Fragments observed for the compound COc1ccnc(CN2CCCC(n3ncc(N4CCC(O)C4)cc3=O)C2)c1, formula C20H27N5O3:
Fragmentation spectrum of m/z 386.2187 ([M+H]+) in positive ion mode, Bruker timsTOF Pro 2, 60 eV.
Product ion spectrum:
205.134; 681 (C12H17N2O+)
203.119; 212 (C12H15N2O+)
151.087; 271 (C8H11N2O+)
136.076; 591 (C8H10NO+)
123.068; 999
122.061; 779 (C7H8NO+)
96.081; 291 (C6H10N+)
82.066; 197 (C5H8N+)
CCS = 198.3
